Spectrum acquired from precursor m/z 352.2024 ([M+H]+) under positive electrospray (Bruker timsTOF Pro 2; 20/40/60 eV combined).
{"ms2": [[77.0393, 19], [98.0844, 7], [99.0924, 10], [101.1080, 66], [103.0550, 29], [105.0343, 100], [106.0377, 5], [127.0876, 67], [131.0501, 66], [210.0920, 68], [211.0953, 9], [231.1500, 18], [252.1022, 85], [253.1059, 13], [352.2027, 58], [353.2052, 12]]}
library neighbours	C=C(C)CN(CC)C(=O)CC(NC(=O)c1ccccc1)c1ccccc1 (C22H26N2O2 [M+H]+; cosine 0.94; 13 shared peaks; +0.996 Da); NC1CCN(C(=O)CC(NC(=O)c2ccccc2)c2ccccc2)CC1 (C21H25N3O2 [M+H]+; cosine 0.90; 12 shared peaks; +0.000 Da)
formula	C21H25N3O2
diagnostic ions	105.0343 = benzoyl; 77.0393 = phenyl
rdbe	11
smiles	CN1CCN(C(=O)CC(NC(=O)c2ccccc2)c2ccccc2)CC1
